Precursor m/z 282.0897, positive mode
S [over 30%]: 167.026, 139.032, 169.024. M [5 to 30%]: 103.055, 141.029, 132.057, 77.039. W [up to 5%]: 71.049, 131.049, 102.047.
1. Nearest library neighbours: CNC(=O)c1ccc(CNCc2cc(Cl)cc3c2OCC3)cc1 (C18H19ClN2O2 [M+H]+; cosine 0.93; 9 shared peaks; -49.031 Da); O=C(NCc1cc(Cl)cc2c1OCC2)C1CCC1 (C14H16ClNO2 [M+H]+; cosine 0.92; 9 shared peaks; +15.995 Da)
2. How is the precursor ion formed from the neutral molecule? [M+H]+
3. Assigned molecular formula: C14H16ClNO3
4. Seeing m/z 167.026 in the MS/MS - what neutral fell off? C5H9NO2
5. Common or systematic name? N-[(5-chloro-2,3-dihydro-1-benzofuran-7-yl)methyl]oxolane-2-carboxamide
6. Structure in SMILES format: O=C(NCc1cc(Cl)cc2c1OCC2)C1CCCO1
7. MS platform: Bruker timsTOF Pro 2
8. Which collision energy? 40 eV
9. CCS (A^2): 162.3
